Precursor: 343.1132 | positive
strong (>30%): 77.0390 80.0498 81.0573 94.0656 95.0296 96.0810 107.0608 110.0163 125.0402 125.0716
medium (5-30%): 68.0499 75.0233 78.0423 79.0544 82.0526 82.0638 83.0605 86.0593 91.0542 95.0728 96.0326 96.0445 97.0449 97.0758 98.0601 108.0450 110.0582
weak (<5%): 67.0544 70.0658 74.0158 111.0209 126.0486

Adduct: [M+H]+
Candidate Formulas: C15H19FN2O4S (+2.8 ppm), C15H20ClFN4S (-6.4 ppm), C12H21ClF2N4OS (-9.8 ppm); 90 CHNOPSFCl formulas within 10 ppm
Formula: C15H19FN2O4S
Diagnostic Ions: 77.0390 = phenyl
Smiles: CCC(NS(=O)(=O)c1ccc(F)c(OC)c1)c1c(C)noc1C
Instrument: Bruker timsTOF Pro 2
Collision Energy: 60 eV
Ccs: 177.3
